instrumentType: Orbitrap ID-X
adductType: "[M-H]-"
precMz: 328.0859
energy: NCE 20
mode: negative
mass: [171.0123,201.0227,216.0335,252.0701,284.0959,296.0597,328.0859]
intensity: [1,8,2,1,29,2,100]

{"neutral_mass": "329.0933", "candidate_formulas": "C14H19NO6S (-0.4 ppm), C9H17ClF5N3O2 (+0.7 ppm), C12H13F2N5O4 (-1.2 ppm), C12H19ClF3N3S (-2.6 ppm), C11H20FNO7S (-3.9 ppm); 29 CHNOPSFCl formulas within 5 ppm", "formula": "C14H19NO6S", "fragments": "284.0959 C13H18NO4S-, 201.0227 C8H9O4S-", "neutral_losses": "CO2 (carbon dioxide) to 284.0959", "groups": "carboxylic acid, methoxy, sulfonamide, benzene ring, piperidine", "smiles": "COc1ccc(S(=O)(=O)N2CCC(C(=O)O)CC2)c(OC)c1"}
